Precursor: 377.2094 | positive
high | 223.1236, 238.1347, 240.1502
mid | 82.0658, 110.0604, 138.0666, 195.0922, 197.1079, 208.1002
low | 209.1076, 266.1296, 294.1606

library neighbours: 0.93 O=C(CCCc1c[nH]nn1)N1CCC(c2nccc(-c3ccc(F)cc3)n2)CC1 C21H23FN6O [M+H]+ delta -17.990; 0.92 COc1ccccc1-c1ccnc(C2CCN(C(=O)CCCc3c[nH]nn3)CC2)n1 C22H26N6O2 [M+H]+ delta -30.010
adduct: [M+H]+
formula: C21H24N6O
precursor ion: C21H25N6O+
groups: amide; benzene ring; piperidine; pyrimidine
smiles: C1(c2nccc(-c3ccccc3)n2)CCN(C(=O)CCCc2c[nH]nn2)CC1
instrument: Bruker timsTOF Pro 2
collision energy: 40 eV
ccs: 193.7
